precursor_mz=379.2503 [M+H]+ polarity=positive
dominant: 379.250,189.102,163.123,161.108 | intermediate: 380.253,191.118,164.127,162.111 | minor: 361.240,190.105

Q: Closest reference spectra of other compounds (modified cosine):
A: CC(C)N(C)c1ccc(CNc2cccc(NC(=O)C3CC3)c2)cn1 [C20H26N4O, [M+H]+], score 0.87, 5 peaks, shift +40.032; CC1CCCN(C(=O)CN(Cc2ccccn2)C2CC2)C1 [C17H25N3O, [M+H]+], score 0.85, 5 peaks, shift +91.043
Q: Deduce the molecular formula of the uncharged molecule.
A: C23H30N4O
Q: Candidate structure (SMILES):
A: Cc1ccccc1CN1CCN(C(=O)CN(Cc2ccccn2)C2CC2)CC1
Q: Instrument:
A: Bruker timsTOF Pro 2
Q: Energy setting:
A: 20 eV
Q: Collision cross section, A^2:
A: 202.8
